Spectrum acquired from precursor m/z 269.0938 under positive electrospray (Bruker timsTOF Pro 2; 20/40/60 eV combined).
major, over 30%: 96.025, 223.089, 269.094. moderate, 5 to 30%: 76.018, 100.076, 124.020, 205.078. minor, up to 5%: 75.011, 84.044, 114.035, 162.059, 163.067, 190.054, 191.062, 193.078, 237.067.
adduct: [M+H]+
formula: C12H13FN2O4
smiles: COC1(C(=O)O)CCN(C(=O)c2ccc(F)cn2)C1
